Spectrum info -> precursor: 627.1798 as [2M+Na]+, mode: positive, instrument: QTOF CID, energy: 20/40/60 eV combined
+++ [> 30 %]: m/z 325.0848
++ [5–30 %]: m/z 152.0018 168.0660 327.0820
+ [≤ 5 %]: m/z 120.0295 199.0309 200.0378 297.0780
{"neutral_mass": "302.0950", "formula": "C13H14N6OS", "fragments": "325.0848 C13H14N6NaOS+", "groups": "thioether; benzene ring", "smiles": "Cc1cc(C)cc(-n2nnnc2SCc2nnc(C)o2)c1"}
